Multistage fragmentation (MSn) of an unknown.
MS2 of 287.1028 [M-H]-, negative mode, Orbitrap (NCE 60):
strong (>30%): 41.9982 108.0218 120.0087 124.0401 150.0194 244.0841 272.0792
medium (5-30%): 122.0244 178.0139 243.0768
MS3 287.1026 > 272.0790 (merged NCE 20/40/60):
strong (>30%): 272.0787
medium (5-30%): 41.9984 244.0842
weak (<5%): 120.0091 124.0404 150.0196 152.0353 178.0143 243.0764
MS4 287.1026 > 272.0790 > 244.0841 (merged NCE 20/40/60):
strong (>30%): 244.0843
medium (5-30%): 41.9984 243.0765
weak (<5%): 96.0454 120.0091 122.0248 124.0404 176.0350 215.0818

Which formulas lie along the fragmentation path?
C15H15N2O4- -(CH3)-> C14H12N2O4- -(CO)-> C13H12N2O3-
{"formula": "C15H16N2O4", "np_class": "Alkaloids > Anthranilic acid alkaloids > Benzodiazepine alkaloids", "name": "Oxotomaymycin", "smiles": "CC=C1CC2C(=O)Nc3cc(O)c(OC)cc3C(=O)N2C1", "reported_from": "Streptomyces achromogenes"}
